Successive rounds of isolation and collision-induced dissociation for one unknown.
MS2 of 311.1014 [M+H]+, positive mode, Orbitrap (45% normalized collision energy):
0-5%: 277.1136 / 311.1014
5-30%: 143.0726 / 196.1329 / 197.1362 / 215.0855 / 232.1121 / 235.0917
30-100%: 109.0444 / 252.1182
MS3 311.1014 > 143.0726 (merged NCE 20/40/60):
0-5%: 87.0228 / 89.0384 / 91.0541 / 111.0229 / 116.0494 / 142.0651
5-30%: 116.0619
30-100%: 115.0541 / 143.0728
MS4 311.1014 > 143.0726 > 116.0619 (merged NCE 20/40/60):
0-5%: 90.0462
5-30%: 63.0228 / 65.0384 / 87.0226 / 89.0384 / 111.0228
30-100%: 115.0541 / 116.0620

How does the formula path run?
C18H16FN2S+ -(C8H7FNS)-> C10H9N+ -(CHN)-> C9H8+
1. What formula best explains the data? C18H15FN2S
2. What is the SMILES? Fc1ccc(C2NC(=S)NC3=C2CCc2ccccc23)cc1
